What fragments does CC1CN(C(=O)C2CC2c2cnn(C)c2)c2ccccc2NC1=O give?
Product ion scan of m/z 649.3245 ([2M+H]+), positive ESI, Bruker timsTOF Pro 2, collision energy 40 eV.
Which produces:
"m/z","abundance (%)","ion"
"325.1675","68","C18H21N4O2+"
"243.1133","6","C14H15N2O2+"
"239.1291","5","C14H15N4+"
"177.1021","9","C10H13N2O+"
"149.0716","100","C8H9N2O+"
